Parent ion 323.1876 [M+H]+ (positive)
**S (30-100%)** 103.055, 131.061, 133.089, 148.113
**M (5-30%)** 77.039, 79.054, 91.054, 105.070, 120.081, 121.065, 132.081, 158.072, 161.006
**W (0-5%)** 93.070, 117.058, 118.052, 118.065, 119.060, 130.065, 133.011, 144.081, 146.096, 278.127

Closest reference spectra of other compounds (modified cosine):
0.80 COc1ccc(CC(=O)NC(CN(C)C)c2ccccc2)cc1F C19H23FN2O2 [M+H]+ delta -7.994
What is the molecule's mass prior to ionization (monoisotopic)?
322.1794
Elemental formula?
C19H22N4O
Which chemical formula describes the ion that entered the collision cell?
C19H23N4O+
Peak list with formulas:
158.072 C9H8N3+; 148.113 C10H14N+; 133.089 C9H11N+; 132.081 C9H10N+; 131.061 C8H7N2+; 120.081 C8H10N+; 105.070 C8H9+; 103.055 C8H7+
Diagnostic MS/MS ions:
91.054 = benzyl/tropylium, 77.039 = phenyl
What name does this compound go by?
N-[2-(dimethylamino)-1-phenylethyl]-2-(1H-indazol-1-yl)acetamide
What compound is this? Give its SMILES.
CN(C)CC(NC(=O)Cn1ncc2ccccc21)c1ccccc1
MS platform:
Bruker timsTOF Pro 2
CE:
40 eV
CCS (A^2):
179.3
